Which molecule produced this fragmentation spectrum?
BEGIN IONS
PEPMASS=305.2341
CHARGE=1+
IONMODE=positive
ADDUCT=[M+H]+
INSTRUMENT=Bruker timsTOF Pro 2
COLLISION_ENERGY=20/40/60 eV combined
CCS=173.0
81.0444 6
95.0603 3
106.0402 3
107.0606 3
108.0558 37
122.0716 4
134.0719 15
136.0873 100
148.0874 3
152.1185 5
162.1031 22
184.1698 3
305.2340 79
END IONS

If [M+H]+ is correct, the neutral compound is 305.2341 - 1.0073 = 304.2268 Da.
Formula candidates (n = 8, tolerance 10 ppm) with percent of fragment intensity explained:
C17H28N4O +1.7 ppm, 100%
C15H33N2O2P -3.8 ppm, 94%
C16H33ClN2O -4.3 ppm, 92%
The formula C17H28N4O best accounts for the observed fragments, at +1.7 ppm and RDBE 6.
Main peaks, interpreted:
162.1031 C9H12N3+, loss of C8H17NO
136.0873 C7H10N3+, loss of C10H19NO
134.0719 C7H8N3+, loss of C10H21NO
108.0558 C5H6N3+, loss of C12H23NO
81.0444 C4H5N2+, loss of C13H24N2O
The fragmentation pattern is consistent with OC(CN1CCCN(c2cccnn2)CC1)C1CCCCC1, formula C17H28N4O.
